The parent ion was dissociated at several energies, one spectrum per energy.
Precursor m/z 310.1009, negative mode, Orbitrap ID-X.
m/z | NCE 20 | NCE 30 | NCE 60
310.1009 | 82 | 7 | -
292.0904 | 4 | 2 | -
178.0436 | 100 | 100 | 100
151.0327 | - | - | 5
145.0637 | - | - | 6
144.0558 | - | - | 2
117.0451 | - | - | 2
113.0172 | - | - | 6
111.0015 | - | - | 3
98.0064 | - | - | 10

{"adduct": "[M-H]-", "fragments": "178.0436 C8H8N3S-", "formula": "C17H17N3OS", "smiles": "C(=O)(CCc1ccccc1)Nc1cc(-c2ccn[nH]2)sc1C", "name": "N-[2-METHYL-5-(1H-PYRAZOL-5-YL)THIOPHEN-3-YL]-3-PHENYLPROPANAMIDE"}
